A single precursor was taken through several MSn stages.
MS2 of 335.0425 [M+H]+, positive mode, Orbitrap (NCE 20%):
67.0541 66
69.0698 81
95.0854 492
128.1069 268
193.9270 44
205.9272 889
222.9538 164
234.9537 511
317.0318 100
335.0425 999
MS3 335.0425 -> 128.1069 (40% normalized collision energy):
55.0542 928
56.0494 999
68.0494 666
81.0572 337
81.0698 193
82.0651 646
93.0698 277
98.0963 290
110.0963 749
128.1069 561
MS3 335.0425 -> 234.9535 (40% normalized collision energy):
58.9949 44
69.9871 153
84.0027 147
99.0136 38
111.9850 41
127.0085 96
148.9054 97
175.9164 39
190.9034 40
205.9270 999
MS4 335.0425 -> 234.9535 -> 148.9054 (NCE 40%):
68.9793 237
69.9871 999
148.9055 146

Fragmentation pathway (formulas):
C12H20BrN2O2S+ -(C5H6BrNOS)-> C7H14NO+
C12H20BrN2O2S+ -(C6H12O)-> C6H8BrN2OS+
- Which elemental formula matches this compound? C12H19BrN2O2S
- Connectivity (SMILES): s1nc(OC)c(Br)c1CNCC(CO)CC1CC1
